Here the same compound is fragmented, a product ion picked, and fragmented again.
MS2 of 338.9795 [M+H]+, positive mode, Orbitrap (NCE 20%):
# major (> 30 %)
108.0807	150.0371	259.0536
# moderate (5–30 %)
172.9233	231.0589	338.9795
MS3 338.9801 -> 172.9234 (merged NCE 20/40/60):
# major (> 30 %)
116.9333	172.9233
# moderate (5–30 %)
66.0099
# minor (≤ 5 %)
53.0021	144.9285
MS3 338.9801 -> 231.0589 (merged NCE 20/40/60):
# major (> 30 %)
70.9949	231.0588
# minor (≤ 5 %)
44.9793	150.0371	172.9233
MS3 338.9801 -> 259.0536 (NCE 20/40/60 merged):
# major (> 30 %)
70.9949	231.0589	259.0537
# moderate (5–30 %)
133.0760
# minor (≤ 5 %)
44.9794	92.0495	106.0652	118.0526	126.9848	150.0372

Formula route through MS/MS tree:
C13H12BrN2O2S+ -(C8H10N2S)-> C5H2BrO2+
C13H12BrN2O2S+ -(CHBrO)-> C12H11N2OS+
C13H12BrN2O2S+ -(BrH)-> C13H11N2O2S+
Suggest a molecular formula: C13H11BrN2O2S. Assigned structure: CN(C(=S)NC(=O)c1ccc(Br)o1)c1ccccc1.
